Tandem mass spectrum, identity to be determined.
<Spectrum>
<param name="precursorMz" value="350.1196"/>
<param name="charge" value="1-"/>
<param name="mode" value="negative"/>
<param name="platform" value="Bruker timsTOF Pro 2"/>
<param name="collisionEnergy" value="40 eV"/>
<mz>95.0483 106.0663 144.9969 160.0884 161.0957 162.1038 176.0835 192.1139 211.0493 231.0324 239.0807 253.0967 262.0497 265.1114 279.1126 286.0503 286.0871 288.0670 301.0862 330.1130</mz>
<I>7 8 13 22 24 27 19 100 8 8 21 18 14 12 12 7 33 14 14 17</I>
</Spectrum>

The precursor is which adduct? [M-H]-
Note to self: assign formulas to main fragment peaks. 286.0871 C11H14ClFN5O-; 239.0807 C12H9N5O-; 192.1139 C10H14N3O-; 162.1038 C9H12N3-; 160.0884 C9H10N3-
Which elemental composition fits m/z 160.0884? C9H10N3-
Seeing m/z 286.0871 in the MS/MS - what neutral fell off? C5H4
Proposed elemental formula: C16H19ClFN5O
What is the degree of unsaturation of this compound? 9
Notes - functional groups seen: methoxy, pyridine, pyrrolidine, aryl fluoride, aryl chloride
Resolved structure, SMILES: N1(c2ncc(Cl)cc2F)CC(c2nc(COC)n[nH]2)C(C2CC2)C1
